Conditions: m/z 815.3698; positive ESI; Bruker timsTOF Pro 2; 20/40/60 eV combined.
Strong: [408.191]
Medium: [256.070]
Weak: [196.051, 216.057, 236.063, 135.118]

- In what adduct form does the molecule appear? [2M+H]+
- What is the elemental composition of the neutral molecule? C21H24F3N3O2
- RDBE: 10
- Predicted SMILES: O=C(NC1CCC2(CCOCC2)CC1)c1cccc(-n2nccc2C(F)(F)F)c1
